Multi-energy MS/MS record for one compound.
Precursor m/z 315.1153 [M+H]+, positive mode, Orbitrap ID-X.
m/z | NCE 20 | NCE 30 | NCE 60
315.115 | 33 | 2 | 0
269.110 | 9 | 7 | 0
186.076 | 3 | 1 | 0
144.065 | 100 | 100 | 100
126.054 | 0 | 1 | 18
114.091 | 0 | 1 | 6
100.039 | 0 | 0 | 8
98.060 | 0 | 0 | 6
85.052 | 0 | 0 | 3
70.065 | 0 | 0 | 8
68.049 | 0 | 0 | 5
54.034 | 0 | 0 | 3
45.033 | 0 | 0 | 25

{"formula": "C14H16F2N2O4", "name": "4-((2,4-difluorophenyl)amino)-2-morpholino-4-oxobutanoic acid", "smiles": "C1CN(C(CC(=O)Nc2ccc(F)cc2F)C(=O)O)CCO1"}
